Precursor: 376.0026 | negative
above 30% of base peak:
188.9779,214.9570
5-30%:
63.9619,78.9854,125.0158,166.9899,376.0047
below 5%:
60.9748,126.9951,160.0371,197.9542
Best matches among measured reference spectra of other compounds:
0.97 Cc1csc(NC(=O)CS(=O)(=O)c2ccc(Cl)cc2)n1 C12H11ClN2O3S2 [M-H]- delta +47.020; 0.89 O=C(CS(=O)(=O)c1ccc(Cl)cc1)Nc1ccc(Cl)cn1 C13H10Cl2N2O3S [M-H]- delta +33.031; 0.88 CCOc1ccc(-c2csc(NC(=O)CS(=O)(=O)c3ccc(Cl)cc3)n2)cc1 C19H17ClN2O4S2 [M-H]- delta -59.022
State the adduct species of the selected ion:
[M-H]-
Neutral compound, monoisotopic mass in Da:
377.0100
Candidate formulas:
C15H11ClF3NO3S (-0.4 ppm), C12H10Cl2FN5O4 (+1.3 ppm), C19H8FN3OS2 (+1.6 ppm); 84 CHNOPSFCl formulas within 5 ppm
Molecular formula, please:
C15H11ClF3NO3S
What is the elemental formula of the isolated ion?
C15H10ClF3NO3S-
Report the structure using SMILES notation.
O=C(CS(=O)(=O)c1ccc(Cl)cc1)Nc1ccc(C(F)(F)F)cc1
MS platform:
Orbitrap ID-X
CE:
merged NCE 20/30/60
